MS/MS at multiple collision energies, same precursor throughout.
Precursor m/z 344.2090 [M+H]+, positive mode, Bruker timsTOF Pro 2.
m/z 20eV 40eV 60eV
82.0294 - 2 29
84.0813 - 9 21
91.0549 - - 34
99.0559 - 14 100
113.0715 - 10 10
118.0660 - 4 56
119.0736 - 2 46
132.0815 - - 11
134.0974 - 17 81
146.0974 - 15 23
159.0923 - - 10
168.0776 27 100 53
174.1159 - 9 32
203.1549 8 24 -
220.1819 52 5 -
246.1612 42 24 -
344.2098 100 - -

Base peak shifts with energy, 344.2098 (C18H26N5O2+) first, then 99.0559 (C4H7N2O+) at the top of the ramp.
{"fragments": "246.1612 C14H20N3O+; 220.1819 C13H22N3+; 203.1549 C13H19N2+; 174.1159 C11H14N2+; 168.0776 C7H10N3O2+; 159.0923 C10H11N2+; 146.0974 C10H12N+; 134.0974 C9H12N+", "formula": "C18H25N5O2", "smiles": "Cc1cccc(N2CCN(CCNC(=O)NCc3ccon3)CC2)c1"}
